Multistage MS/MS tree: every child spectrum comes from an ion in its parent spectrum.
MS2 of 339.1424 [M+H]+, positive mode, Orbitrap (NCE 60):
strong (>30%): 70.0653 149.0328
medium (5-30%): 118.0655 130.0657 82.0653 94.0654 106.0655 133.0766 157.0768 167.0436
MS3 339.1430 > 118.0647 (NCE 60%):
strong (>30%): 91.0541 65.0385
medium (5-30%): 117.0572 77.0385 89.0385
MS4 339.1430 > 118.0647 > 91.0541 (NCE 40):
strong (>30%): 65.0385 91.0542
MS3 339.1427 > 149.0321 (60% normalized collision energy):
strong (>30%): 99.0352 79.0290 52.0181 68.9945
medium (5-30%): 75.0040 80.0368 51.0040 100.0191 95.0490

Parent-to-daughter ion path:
C16H18F3N4O+ -(C8H10F3N3O)-> C8H8N+ -(CHN)-> C7H7+
C16H18F3N4O+ -(C11H14N2O)-> C5H4F3N2+
1. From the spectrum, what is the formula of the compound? C16H17F3N4O
2. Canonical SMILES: O=C(Cn1ccc(C(F)(F)F)n1)N1CCC(Nc2ccccc2)C1
